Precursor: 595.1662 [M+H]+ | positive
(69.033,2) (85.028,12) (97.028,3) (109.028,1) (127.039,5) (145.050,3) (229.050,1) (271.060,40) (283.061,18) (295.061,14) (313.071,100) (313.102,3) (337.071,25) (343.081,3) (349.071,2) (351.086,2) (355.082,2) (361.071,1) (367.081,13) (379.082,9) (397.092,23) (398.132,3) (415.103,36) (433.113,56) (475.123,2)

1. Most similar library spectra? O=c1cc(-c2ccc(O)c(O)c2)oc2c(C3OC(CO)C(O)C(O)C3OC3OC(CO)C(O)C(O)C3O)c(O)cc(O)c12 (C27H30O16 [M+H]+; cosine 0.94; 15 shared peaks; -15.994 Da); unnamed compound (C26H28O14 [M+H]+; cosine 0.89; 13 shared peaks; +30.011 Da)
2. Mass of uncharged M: 594.1585
3. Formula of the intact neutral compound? C27H30O15
4. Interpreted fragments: 433.113 C21H21O10+; 415.103 C21H19O9+; 337.071 C19H13O6+; 313.071 C17H13O6+; 271.060 C15H11O5+
5. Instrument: Orbitrap ID-X
6. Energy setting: NCE 30%
